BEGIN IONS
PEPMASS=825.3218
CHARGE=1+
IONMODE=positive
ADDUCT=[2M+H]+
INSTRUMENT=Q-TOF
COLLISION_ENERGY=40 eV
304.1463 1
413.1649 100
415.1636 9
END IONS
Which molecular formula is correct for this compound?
C21H24N4O3S
